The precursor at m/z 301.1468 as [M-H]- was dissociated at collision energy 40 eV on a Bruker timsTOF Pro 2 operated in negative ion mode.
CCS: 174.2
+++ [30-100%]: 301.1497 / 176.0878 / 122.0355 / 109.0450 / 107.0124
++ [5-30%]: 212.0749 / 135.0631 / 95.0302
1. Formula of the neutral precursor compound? C16H19FN4O
2. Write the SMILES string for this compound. Cn1nccc1NC(=O)N1CCC(Cc2ccc(F)cc2)C1
